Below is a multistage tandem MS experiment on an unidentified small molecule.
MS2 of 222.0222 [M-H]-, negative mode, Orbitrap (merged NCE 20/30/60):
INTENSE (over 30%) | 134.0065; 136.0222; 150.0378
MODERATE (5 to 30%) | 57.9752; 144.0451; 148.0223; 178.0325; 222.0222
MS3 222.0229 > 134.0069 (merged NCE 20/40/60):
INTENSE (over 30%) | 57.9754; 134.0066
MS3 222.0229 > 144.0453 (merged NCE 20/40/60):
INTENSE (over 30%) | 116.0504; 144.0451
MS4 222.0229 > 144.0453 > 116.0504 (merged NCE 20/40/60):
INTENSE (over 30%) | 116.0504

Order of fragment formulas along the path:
C10H8NO3S- -(C3H4O3)-> C7H4NS-
C10H8NO3S- -(CH2O2S)-> C9H6NO- -(CO)-> C8H6N-
What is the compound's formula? C10H9NO3S. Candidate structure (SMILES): O=C(O)CN1C(=O)CSc2ccccc21.
